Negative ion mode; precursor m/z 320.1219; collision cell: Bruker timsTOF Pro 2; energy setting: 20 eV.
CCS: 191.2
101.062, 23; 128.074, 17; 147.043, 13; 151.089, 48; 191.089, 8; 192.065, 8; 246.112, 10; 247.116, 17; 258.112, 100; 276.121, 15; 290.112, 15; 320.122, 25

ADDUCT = [M-H]-
NEUTRAL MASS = 321.1289
CANDIDATE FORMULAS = C8H19ClF3N7O (0.0 ppm), C16H17F2N3O2 (+0.9 ppm), C21H20ClN (+2.3 ppm), C11H18ClF2N7 (+3.6 ppm); 43 CHNOPSFCl formulas within 10 ppm
FORMULA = C16H17F2N3O2
GROUPS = amide, benzene ring, imidazole, aryl fluoride
SMILES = O=C(NCc1cc(F)ccc1F)C1CCCOC1c1ncc[nH]1
